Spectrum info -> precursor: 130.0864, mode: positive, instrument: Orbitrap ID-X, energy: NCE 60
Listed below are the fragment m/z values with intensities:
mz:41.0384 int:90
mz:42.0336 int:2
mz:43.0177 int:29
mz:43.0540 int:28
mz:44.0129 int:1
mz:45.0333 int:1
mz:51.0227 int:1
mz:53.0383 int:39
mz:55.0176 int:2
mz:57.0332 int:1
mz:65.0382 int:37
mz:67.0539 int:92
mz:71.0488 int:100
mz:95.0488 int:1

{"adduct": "[M+H]+", "precursor_ion": "C6H12NO2+", "formula": "C6H11NO2", "groups": "carboxylic acid, primary amine", "name": "vigabatrin", "smiles": "C=CC(N)CCC(=O)O"}
